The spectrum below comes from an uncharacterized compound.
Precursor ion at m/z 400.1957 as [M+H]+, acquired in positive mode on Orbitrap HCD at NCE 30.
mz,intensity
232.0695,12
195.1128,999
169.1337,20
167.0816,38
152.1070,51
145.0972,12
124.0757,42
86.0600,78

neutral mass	399.1882
precursor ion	C18H25F3N5O2+
fragments	195.1128 C10H15N2O2+, 167.0816 C8H11N2O2+, 152.1070 C9H14NO+, 124.0757 C7H10NO+, 86.0600 C4H8NO+
formula	C18H24F3N5O2
rdbe	8
groups	lactam, urea, piperidine, pyrazole, trifluoromethyl
smiles	O=C(Nc1cn(CC(F)(F)F)nc1C1CC1)N1CCC(N2CCCC2=O)CC1
